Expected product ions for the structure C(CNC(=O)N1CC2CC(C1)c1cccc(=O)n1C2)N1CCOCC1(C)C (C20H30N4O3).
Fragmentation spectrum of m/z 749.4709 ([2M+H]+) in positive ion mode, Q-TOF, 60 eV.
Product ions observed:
peak_mz  Abundance  annotation
71.063  26
185.128  27  C9H17N2O2+
185.132  30
260.142  396
375.240  1000  C20H31N4O3+
Collision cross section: 266.8
